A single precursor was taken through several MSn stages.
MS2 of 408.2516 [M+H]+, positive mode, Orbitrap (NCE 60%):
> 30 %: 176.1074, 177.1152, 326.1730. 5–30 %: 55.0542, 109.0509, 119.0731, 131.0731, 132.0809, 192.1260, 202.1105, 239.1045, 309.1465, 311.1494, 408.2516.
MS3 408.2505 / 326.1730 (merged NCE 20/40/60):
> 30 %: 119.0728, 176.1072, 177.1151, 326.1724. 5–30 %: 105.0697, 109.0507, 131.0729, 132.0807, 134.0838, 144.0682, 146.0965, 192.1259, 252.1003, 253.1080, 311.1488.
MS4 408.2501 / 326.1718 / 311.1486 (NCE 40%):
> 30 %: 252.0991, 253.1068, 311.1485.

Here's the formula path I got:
C22H30N7O+, minus C6H10 gives C16H20N7O+, minus CH3 gives C15H17N7O+
Predicted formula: C22H29N7O. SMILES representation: n1c[nH]c2c(NC3CCCCC3)nc(Nc3ccc(N4CCOCC4)cc3C)nc12.
